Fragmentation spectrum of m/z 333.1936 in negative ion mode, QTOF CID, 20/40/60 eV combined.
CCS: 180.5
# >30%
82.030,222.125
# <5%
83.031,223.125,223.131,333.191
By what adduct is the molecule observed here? [M-H]-. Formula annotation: C17H26N4O3. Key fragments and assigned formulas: 222.125 C11H16N3O2-; 82.030 C4H4NO-. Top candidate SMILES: Cc1cc(CNC(=O)C2CCCN(C(=O)NC3CCCC3)C2)no1.
